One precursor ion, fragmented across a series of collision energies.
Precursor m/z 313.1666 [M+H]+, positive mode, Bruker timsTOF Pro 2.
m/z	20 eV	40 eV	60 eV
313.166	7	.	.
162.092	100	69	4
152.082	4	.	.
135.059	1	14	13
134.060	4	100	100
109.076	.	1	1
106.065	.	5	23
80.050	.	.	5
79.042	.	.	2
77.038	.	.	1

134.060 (C8H8NO+) becomes the base peak at high energy, while 162.092 (C10H12NO+) holds that role at low energy.
Which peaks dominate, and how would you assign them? 162.092 C10H12NO+; 134.060 C8H8NO+; 106.065 C7H8N+. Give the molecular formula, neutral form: C17H20N4O2. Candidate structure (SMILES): Cc1ccc(NC(=O)NC2CCCOC2c2ccncc2)cn1.
